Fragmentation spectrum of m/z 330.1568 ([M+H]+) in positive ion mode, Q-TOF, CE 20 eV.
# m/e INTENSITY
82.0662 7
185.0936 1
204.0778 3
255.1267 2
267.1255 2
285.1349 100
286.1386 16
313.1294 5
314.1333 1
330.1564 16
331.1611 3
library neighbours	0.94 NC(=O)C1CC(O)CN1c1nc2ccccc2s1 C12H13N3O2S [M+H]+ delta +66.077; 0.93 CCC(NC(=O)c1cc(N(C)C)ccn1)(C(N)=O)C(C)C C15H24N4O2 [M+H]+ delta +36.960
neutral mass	329.1488
candidate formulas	C16H19N5O3 (+2.2 ppm), C14H24N3O4P (-2.8 ppm), C11H19F4N5O2 (+6.2 ppm), C16H22ClF2N3 (+7.6 ppm); 41 CHNOPSFCl formulas within 10 ppm
formula	C16H19N5O3
groups	amide; benzene ring
smiles	NC(=O)C1(NC(=O)Cn2cnc(-c3ccccc3)n2)CCOCC1
